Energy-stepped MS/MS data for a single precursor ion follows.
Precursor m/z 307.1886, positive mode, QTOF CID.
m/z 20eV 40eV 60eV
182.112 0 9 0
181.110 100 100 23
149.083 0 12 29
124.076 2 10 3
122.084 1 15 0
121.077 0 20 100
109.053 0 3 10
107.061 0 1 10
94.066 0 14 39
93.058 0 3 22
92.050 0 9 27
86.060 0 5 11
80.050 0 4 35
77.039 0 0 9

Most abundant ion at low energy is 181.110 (C8H13N4O+); at high energy it is 121.077 (C7H9N2+).
{"adduct": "[M+H]+", "fragments": "181.110 C8H13N4O+, 149.083 C7H9N4+, 124.076 C7H10NO+, 122.084 C7H10N2+, 121.077 C7H9N2+, 107.061 C6H7N2+, 94.066 C6H8N+, 93.058 C6H7N+", "formula": "C14H22N6O2", "smiles": "COC1CN(Cc2nc(C(C)(C)C)no2)CC1c1c[nH]nn1", "name": "3-tert-butyl-5-{[(3S,4S)-3-methoxy-4-(1H-1,2,3-triazol-4-yl)pyrrolidin-1-yl]methyl}-1,2,4-oxadiazole"}
